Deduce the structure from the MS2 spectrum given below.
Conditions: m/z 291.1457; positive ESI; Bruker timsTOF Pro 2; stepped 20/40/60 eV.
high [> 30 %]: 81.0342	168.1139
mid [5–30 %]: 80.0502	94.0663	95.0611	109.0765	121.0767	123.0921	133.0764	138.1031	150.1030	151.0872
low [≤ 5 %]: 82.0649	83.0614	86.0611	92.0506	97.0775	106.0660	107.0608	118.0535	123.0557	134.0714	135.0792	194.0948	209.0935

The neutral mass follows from [M+H]+ as 291.1457 - 1.0073 = 290.1384 Da.
18 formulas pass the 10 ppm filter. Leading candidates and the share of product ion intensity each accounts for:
C14H18N4O3 +1.8 ppm, 89%
C11H19FN4O4 -2.1 ppm, 89%
C8H19N8O2P +5.4 ppm, 89%
Rather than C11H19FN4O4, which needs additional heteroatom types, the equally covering C14H18N4O3 is selected (+1.8 ppm, RDBE 8).
Observed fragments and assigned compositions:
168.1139 C8H14N3O+, loss of C6H5NO2
150.1030 C8H12N3+, loss of C6H7NO3
138.1031 C7H12N3+, loss of C7H7NO3
95.0611 C5H7N2+, loss of C9H12N2O3
81.0342 C5H5O+, loss of C9H14N4O2
Matched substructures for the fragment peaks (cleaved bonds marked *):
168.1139 *NC1CCOC1c1cnn(C)c1
95.0611 *C(*)c1cnn(C)c1
81.0342 *Cc1ccco1
Our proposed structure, C(=O)(NCc1ccco1)NC1CCOC1c1cnn(C)c1, matches the formula C14H18N4O3.
